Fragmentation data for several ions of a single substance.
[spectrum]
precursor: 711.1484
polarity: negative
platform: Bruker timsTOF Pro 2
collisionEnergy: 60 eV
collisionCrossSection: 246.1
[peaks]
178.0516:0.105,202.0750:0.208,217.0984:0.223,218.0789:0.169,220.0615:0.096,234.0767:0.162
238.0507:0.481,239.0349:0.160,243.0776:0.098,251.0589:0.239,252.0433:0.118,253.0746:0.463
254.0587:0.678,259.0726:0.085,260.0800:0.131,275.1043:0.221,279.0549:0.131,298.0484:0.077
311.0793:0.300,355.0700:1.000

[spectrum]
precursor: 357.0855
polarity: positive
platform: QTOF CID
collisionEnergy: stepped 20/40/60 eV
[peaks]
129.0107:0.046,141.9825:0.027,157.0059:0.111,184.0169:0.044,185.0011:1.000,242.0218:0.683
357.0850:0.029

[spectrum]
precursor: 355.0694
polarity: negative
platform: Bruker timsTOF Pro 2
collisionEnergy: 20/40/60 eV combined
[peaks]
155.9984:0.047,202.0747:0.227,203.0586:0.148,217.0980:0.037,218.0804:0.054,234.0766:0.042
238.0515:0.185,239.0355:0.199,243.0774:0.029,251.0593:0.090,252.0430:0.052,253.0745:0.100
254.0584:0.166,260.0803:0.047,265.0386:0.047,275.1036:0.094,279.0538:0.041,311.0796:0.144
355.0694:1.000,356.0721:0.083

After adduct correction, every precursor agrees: 356.0778 from 711.1484 as [2M-H]-; 356.0782 from 357.0855 as [M+H]+; 356.0767 from 355.0694 as [M-H]-.
FORMULA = C15H17ClN2O6
FRAGMENTS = from the [M+H]+ precursor, 242.0218 C10H9ClNO4+; 185.0011 C8H6ClO3+; 184.0169 C8H7ClNO2+; 157.0059 C7H6ClO2+; 129.0107 C6H6ClO+
SMILES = COc1cc(C(=O)N2CCCC2C(=O)O)cc(Cl)c1OCC(N)=O
